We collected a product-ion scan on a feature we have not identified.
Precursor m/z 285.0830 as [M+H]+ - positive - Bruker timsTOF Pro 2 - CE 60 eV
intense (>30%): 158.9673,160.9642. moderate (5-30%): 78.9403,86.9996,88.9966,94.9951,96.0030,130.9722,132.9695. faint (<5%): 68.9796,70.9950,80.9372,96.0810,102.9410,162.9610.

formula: C13H17ClN2OS
smiles: Cc1csc(C(=O)N2CCCC3CNCC32)c1Cl
